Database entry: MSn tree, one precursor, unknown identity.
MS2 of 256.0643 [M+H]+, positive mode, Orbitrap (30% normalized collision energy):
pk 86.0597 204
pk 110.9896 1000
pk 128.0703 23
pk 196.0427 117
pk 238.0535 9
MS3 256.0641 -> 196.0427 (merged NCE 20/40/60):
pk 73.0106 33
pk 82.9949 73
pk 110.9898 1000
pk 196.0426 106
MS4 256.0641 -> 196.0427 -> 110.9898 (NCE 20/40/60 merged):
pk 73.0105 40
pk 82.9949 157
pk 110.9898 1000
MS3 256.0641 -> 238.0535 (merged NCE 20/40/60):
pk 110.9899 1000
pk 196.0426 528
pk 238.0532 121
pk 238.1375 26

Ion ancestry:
C11H14NO4S+ -(C2H4O2)-> C9H10NO2S+ -(C4H7NO)-> C5H3OS+
C11H14NO4S+ -(H2O)-> C11H12NO3S+
{"formula": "C11H13NO4S", "smiles": "O=C(O)CC1COCCN1C(=O)c1ccsc1"}
